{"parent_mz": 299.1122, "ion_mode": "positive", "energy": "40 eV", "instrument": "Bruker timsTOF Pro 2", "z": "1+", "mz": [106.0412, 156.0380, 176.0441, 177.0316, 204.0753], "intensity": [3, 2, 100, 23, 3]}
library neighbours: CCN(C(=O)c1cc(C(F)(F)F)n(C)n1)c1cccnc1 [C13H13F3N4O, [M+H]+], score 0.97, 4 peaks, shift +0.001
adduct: [M+H]+
formula: C13H13F3N4O
groups: amide, pyridine, pyrazole, trifluoromethyl
name: N-ethyl-N-(pyridin-3-yl)-1-(2,2,2-trifluoroethyl)-1H-pyrazole-3-carboxamide
smiles: CCN(C(=O)c1ccn(CC(F)(F)F)n1)c1cccnc1
